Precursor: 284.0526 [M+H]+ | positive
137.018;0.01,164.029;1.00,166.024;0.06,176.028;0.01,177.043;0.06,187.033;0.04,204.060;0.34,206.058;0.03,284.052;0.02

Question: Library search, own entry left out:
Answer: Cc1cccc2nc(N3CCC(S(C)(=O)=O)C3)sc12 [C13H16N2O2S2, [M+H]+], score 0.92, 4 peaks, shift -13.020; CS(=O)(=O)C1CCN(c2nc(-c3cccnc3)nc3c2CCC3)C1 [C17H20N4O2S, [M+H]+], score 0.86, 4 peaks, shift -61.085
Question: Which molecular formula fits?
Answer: C11H13N3O2S2
Question: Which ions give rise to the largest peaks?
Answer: 164.029 C7H6N3S+
Question: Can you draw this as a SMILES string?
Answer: CS(=O)(=O)C1CCN(c2ncnc3ccsc23)C1
Question: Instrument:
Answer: Bruker timsTOF Pro 2
Question: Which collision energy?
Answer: 40 eV
Question: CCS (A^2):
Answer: 157.6
